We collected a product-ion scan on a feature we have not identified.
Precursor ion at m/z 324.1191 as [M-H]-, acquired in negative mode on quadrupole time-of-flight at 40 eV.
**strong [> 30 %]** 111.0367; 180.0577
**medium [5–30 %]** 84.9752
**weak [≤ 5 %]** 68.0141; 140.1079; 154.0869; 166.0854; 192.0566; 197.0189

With [M-H]- as the ion type, we get M = 324.1191 + 1.0073 = 325.1264.
Taking C15H20FN3O2S from the 45 candidates at 10 ppm (+1.1 ppm error, RDBE 7).
Consistent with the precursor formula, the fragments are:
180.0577 C8H7FN3O-, loss of C7H12OS
166.0854 C9H12NO2-, loss of C6H7FN2S
154.0869 C8H12NO2-, loss of C7H7FN2S
140.1079 C8H14NO-, loss of C7H5FN2OS
111.0367 C5H4FN2-, loss of C10H15NO2S
84.9752 C3HOS-, loss of C12H18FN3O
Each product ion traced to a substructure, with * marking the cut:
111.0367 *Nc1ccc(F)cn1
Correct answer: CC(C)(C)CC(=O)N1CSCC1C(=O)Nc1ccc(F)cn1 with formula C15H20FN3O2S
